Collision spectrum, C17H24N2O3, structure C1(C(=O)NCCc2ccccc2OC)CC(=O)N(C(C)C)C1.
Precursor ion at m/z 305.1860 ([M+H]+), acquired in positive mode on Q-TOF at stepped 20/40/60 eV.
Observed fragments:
{72.081, 41}
{77.039, 13}
{79.055, 14}
{84.045, 6}
{91.055, 3}
{103.055, 15}
{105.071, 38}
{120.058, 7}
{135.081, 100}
{152.107, 3}
{216.102, 8}
{234.113, 79}
{263.139, 31}
{305.186, 66}
